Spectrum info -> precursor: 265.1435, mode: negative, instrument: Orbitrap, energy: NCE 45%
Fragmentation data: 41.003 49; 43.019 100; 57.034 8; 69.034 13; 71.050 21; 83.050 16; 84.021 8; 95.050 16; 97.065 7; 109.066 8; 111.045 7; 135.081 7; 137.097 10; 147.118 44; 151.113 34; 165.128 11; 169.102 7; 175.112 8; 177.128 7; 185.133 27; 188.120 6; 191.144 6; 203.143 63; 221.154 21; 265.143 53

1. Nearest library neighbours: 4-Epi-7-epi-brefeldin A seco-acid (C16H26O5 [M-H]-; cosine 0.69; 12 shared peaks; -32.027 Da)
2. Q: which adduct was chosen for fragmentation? [M-H]-
3. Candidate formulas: C9H23N4O3P (0.0 ppm), C13H24F2OS (-3.1 ppm), C15H22O4 (-3.9 ppm); 6 CHNOPSFCl formulas within 5 ppm
4. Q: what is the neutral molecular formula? C15H22O4
5. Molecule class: Organoheterocyclic compounds > Oxanes
6. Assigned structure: C=C(C(=O)O)C1CC2(C)C(O)CCC23OC1CC3C
